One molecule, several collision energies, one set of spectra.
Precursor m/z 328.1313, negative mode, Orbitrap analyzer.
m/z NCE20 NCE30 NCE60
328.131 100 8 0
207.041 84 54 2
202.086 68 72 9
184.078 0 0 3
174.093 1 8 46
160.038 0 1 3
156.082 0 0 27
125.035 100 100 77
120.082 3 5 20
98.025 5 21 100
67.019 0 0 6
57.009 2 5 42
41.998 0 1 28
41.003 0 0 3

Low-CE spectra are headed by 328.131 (C17H18N3O4-); high-CE spectra are headed by 98.025 (C4H4NO2-).
- What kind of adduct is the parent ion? [M-H]-
- Which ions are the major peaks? 207.041 C9H7N2O4-, 202.086 C12H12NO2-, 174.093 C11H12NO-, 156.082 C11H10N-, 125.035 C5H5N2O2-, 120.082 C8H10N-, 98.025 C4H4NO2-, 57.009 CHN2O-
- MolecularFormula: C17H19N3O4
- 2D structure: Cc1ccc(NC(=O)CCC(=O)NNC(=O)c2ccco2)c(C)c1
- Compound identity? N-(2,4-dimethylphenyl)-4-[2-(2-furoyl)hydrazino]-4-oxobutanamide
